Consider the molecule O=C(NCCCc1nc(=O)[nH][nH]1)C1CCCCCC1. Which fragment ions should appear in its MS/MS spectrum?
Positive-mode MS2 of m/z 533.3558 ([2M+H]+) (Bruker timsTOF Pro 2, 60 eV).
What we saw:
       m/z  Rel. Int. Annotation
--------------------------------
    97.101       1.00     C7H13+
   126.066       0.99   C5H8N3O+
   143.093       0.76  C5H11N4O+
CCS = 240.0
